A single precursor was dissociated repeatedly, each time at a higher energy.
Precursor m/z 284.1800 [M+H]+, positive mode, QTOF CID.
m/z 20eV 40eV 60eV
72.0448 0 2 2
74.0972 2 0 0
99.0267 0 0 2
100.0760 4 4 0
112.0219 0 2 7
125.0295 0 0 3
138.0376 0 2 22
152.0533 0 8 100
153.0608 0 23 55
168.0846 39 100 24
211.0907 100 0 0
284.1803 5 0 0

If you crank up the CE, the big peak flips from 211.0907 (C10H15N2OS+) to 152.0533 (C8H10NS+).
Elemental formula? C14H25N3OS
Compound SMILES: CCN(CC)C(=O)NC(C)c1nc(C(C)(C)C)cs1
